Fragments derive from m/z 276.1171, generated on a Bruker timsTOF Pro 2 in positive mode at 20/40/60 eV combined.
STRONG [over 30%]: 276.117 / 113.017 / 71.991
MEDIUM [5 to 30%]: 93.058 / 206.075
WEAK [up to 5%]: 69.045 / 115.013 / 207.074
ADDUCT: [M+H]+
CANDIDATE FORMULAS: C14H17N3OS (+2.1 ppm), C12H19FNO3P (+4.2 ppm), C11H15F2N3O3 (+6.1 ppm), C8H19F2N3O3S (-6.2 ppm), C16H15F2NO (-8.5 ppm); 25 CHNOPSFCl formulas within 10 ppm
FORMULA: C14H17N3OS
FRAGMENTS: 206.075 C10H12N3S+; 113.017 C4H5N2S+; 93.058 C6H7N+; 69.045 C3H5N2+
GROUPS: amide, benzene ring, imidazole
SMILES: CC(C)C(=O)Nc1ccc(Sc2nccn2C)cc1
NAME: 2-methyl-N-{4-[(1-methyl-1H-imidazol-2-yl)sulfanyl]phenyl}propanamide
